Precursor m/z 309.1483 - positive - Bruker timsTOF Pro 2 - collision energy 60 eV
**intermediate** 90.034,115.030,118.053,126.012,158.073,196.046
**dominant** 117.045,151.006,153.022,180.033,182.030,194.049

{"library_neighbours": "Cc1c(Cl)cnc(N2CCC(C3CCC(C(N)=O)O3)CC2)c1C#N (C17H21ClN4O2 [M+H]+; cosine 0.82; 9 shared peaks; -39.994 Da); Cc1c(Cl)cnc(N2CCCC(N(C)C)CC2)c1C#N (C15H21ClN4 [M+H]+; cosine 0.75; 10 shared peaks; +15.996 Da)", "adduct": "[M+H]+", "candidate_formulas": "C15H21ClN4O (+2.1 ppm), C13H26ClN2O2P (-3.3 ppm), C14H22F2O5 (-8.1 ppm); 36 CHNOPSFCl formulas within 10 ppm", "formula": "C15H21ClN4O", "smiles": "C(C)(CO)N1CCCN(c2ncc(Cl)c(C)c2C#N)CC1"}
